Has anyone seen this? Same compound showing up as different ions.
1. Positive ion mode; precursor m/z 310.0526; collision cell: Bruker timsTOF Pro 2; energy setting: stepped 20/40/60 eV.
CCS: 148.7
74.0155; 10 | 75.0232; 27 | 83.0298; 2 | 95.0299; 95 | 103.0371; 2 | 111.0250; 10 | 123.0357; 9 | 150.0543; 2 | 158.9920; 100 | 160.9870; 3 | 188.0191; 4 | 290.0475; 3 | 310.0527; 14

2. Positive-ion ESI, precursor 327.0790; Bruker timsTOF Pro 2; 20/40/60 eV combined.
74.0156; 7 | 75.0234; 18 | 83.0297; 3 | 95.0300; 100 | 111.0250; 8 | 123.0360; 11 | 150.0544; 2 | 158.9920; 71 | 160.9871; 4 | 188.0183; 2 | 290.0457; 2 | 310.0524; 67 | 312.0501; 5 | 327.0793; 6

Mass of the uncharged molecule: 326.0719 from 310.0526 as [M+H-NH3]+; 326.0717 from 327.0790 as [M+H]+.
Top-ranked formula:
C12H14F4N2O2S
What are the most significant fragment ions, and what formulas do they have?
from the [M+H-NH3]+ precursor, 290.0475 C12H11F3NO2S+; 188.0191 C7H7FNO2S+; 158.9920 C6H4FO2S+; 75.0232 C6H3+; 74.0155 C6H2+
Proposed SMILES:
NC1CCC(C(F)(F)F)N(S(=O)(=O)c2ccccc2F)C1
